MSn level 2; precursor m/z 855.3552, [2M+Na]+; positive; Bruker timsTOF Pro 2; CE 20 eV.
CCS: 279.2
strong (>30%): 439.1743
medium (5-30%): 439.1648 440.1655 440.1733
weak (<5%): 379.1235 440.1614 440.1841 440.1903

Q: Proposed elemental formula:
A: C22H23F3N4O
